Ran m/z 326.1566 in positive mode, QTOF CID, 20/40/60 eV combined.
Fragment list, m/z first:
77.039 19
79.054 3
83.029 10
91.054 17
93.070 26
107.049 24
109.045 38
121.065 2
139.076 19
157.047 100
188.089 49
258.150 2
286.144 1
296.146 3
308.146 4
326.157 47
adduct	[M+H]+
neutral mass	325.1489
fragments	188.089 C9H12F2NO+, 157.047 C8H7F2O+, 109.045 C7H6F+, 107.049 C7H7O+, 93.070 C7H9+
diagnostic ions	91.054 = benzyl/tropylium; 77.039 = phenyl
formula	C17H21F2NO3
name	N-{[3-(difluoromethoxy)phenyl]methyl}-N-methyl-6-oxaspiro[2.5]octane-1-carboxamide
smiles	C12(CCOCC1)CC2C(=O)N(C)Cc1cccc(OC(F)F)c1
